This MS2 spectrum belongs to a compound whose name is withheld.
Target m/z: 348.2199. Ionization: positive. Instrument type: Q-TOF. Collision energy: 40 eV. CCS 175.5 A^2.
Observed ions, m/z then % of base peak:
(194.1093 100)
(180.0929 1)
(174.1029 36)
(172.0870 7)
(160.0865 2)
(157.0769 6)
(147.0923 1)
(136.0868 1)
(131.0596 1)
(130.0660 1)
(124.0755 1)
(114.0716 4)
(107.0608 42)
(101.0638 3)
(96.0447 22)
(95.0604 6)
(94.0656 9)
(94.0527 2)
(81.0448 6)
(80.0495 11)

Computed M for [M+H]+: 348.2199 - 1.0073 = 347.2126
19 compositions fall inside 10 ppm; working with C18H26FN5O (+1.4 ppm; RDBE 8).
Peak-by-peak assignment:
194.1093 C10H13FN3+, loss of C8H14N2O
174.1029 C10H12N3+, loss of C8H15FN2O
172.0870 C10H10N3+, loss of C8H17FN2O
107.0608 C6H7N2+, loss of C12H20FN3O
96.0447 C5H6NO+, loss of C13H21FN4
95.0604 C5H7N2+, loss of C13H20FN3O
94.0656 C6H8N+, loss of C12H19FN4O
81.0448 C4H5N2+, loss of C14H22FN3O
80.0495 C5H6N+, loss of C13H21FN4O
Formula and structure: C18H26FN5O; CCc1noc(C)c1CN(C)CC1CC(F)CN1Cc1ncccn1
